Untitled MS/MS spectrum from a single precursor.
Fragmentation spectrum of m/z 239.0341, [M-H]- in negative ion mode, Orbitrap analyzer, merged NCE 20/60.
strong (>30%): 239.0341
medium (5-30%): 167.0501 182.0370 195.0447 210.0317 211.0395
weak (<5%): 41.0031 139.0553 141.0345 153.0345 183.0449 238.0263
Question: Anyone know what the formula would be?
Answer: C14H8O4
Question: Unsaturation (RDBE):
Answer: 11
Question: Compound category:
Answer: Anthracenes / Anthraquinones
Question: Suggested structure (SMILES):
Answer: O=C1c2ccc(O)cc2C(=O)c2ccc(O)cc21
Question: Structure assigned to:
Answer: 2,6-Dihydroxyanthraquinone
